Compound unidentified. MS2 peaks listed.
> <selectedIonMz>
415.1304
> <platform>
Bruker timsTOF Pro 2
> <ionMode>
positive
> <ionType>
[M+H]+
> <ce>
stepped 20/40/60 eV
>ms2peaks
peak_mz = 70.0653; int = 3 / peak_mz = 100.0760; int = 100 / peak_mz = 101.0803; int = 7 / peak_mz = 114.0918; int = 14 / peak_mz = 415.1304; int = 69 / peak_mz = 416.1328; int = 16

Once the [M+H]+ adduct is accounted for, M = 415.1304 - 1.0073 = 414.1231 Da.
Of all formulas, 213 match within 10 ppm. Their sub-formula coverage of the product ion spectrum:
C25H14N6O +0.5 ppm, 83%
C12H22N4O12 -0.7 ppm, 83%
C19H21F3N2O3S +1.5 ppm, 83%
Both C19H21F3N2O3S and C25H14N6O account for the product ions equally. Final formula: C19H21F3N2O3S (+1.5 ppm, RDBE 9).
Annotated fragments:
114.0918 C6H12NO+, loss of C13H10F3NO2S
100.0760 C5H10NO+, loss of C14H12F3NO2S; methylene-morpholinium
70.0653 C4H8N+, loss of C15H14F3NO3S
Substructures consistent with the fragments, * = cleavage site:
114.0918 *CCN1CCOCC1
100.0760 *CN1CCOCC1
ID: O=S(=O)(c1ccc(C(F)(F)F)cc1)N(CCN1CCOCC1)c1ccccc1  FORMULA: C19H21F3N2O3S
